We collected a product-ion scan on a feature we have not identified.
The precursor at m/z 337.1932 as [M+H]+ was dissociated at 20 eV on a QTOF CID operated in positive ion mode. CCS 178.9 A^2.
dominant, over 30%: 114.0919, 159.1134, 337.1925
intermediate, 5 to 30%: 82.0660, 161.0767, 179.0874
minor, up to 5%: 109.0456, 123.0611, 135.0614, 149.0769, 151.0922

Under [M+H]+, neutral M equals 337.1932 - 1.0073 = 336.1859 Da.
Against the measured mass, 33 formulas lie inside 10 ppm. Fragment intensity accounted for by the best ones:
C18H25FN2O3 +3.0 ppm, 100%
C10H24N8O5 -3.1 ppm, 82%
C12H26FN6O2P +6.1 ppm, 84%
C21H24N2O2 +6.4 ppm, 93%
C11H22F2N8O2 +7.6 ppm, 84%
Annotation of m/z 161.0767 as C11H10F+ requires C18H25FN2O3; C21H24N2O2 cannot supply it.
Most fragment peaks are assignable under C18H25FN2O3, so it is kept (+3.0 ppm, RDBE 7).
Identify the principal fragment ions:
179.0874 C11H12FO+, loss of C7H14N2O2
161.0767 C11H10F+, loss of C7H16N2O3
159.1134 C7H15N2O2+, loss of C11H11FO
114.0919 C6H12NO+, loss of C12H14FNO2
82.0660 C5H8N+, loss of C13H18FNO3
With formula C18H25FN2O3, the structure that explains the spectrum is COC1CC(C(=O)NC2(c3cccc(F)c3)CCOCC2)N(C)C1.
